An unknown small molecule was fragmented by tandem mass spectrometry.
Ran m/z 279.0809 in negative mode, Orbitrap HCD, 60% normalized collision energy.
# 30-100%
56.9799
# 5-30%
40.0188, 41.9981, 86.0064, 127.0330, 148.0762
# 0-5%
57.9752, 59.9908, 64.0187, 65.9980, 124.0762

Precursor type [M-H]-; M(neutral) = 279.0809 + 1.0073 = 280.0882 Da.
Candidates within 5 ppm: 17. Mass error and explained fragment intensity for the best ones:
C13H16N2O3S 0.0 ppm, 100%
C8H17ClN6OS +3.1 ppm, 95%
C7H17N6O2PS +3.7 ppm, 100%
C10H17FN2O4S -4.0 ppm, 100%
Result: C13H16N2O3S (0.0 ppm, RDBE 7). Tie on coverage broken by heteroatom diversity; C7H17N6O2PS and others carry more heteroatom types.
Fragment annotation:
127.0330 C5H7N2S-, loss of C8H8O3
86.0064 C3H4NS-, loss of C10H11NO3
64.0187 C4H2N-, loss of C9H13NO3S
41.9981 CNO-, loss of C12H15NO2S; cyanate
40.0188 C2H2N-, loss of C11H13NO3S
Everything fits O=C(O)c1csc(CCNC(=O)C2CC=CCC2)n1, a C13H16N2O3S molecule.
